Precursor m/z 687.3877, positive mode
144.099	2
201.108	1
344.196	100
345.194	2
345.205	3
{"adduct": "[2M+H]+", "neutral_mass": "343.1896", "formula": "C19H25N3O3", "precursor_ion": "C38H51N6O6+", "fragments": "344.196 C19H26N3O3+", "smiles": "C1(C(=O)OC)CCN(C(=O)NCCc2c[nH]c3c(C)cccc23)CC1", "name": "methyl 1-{[2-(7-methyl-1H-indol-3-yl)ethyl]carbamoyl}piperidine-4-carboxylate", "instrument": "Bruker timsTOF Pro 2", "collision_energy": "20 eV", "ccs": "261.0"}
